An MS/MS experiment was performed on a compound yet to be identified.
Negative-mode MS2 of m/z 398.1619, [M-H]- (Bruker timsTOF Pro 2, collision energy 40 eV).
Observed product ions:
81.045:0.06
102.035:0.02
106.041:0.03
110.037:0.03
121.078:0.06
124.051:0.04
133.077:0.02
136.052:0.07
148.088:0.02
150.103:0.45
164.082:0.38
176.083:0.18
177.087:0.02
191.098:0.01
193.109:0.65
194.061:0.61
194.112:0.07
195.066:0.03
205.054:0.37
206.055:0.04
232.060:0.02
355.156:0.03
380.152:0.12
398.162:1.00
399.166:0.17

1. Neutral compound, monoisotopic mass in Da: 399.1695
2. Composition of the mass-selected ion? C23H20N5O2-
3. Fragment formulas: 380.152 C23H18N5O-; 194.061 C13H8NO-; 193.109 C9H13N4O-; 176.083 C9H10N3O-; 164.082 C8H10N3O-; 150.103 C8H12N3-; 136.052 C6H6N3O-; 121.078 C7H9N2-
4. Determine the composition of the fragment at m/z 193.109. C9H13N4O-
5. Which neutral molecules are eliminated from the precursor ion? H2O (water) to 380.152
6. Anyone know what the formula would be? C23H21N5O2
7. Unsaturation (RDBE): 16
8. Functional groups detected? amide; nitrile; benzene ring; piperidine; pyrazole
9. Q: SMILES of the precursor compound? N#Cc1ccccc1-c1ccccc1C(=O)N1CCCC(c2n[nH]cc2C(N)=O)C1
